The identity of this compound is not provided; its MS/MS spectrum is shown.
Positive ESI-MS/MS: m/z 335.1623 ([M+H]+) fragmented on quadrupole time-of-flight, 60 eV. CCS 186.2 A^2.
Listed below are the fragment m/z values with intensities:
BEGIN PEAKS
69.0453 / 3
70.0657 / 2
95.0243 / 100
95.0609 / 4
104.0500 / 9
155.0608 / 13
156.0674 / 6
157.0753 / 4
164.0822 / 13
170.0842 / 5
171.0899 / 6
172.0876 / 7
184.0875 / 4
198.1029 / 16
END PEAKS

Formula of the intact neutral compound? C18H18N6O. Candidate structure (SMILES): O=C(c1cn[nH]c1)N1CCN(c2ccnc(-c3ccccc3)n2)CC1.
